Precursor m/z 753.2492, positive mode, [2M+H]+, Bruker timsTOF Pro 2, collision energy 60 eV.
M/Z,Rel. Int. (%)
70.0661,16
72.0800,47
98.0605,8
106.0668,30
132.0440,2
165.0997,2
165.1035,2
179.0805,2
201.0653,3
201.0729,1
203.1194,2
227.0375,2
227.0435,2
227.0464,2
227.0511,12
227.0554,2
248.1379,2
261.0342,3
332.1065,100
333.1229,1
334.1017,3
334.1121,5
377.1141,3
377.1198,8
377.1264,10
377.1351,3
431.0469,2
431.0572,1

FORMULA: C17H20N4O4S
DIAGNOSTIC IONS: 70.0661 = pyrrolinium (proline/pyrrolidine immonium)
SMILES: NC(=O)Cc1ccc(NS(=O)(=O)c2c[nH]c(C(=O)N3CCCC3)c2)cc1
NAME: 2-{4-[5-(pyrrolidine-1-carbonyl)-1H-pyrrole-3-sulfonamido]phenyl}acetamide
